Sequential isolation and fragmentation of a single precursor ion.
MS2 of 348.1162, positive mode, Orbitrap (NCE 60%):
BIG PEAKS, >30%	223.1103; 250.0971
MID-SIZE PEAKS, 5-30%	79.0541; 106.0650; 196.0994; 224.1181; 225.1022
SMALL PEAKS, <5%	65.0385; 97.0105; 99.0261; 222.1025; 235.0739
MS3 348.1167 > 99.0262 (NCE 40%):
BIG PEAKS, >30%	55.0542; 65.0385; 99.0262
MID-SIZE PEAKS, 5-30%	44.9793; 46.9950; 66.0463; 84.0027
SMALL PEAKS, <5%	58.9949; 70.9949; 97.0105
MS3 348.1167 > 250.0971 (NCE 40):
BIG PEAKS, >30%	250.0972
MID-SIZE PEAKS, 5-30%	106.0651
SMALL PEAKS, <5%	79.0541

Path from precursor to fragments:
C20H18N3OS+ -(C15H11N3O)-> C5H7S+
C20H18N3OS+ -(C5H6S)-> C15H12N3O+
{"adduct": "[M+H]+", "formula": "C20H17N3OS", "smiles": "Cc1ccc2nc(-c3ccc(NC(=O)Cc4cccs4)cc3)[nH]c2c1"}
